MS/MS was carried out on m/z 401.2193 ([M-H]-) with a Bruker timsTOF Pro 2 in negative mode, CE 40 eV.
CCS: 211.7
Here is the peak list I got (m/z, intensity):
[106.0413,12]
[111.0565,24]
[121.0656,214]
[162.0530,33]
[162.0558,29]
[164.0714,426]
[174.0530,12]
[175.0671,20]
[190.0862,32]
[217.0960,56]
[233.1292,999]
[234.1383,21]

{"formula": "C21H30N4O4", "groups": "amide, lactam, methoxy, urea, benzene ring, piperazine", "smiles": "CCCN1CC(NC(=O)N2CCN(C(=O)c3ccc(C)c(OC)c3)CC2)CC1=O"}
